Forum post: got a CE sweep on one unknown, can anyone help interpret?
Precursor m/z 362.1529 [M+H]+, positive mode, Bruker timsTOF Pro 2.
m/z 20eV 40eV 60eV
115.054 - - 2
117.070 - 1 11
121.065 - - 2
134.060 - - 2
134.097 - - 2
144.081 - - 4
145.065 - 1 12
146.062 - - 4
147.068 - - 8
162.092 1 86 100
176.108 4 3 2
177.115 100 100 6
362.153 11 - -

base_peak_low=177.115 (C11H15NO+); base_peak_high=162.092 (C10H12NO+)
FRAGMENTS	177.115 C11H15NO+, 162.092 C10H12NO+, 145.065 C10H9O+, 117.070 C9H9+
FORMULA	C18H23N3O3S
SMILES	COc1ccc(C)c2c1N(S(=O)(=O)c1cn3c(n1)CCCC3)CCC2
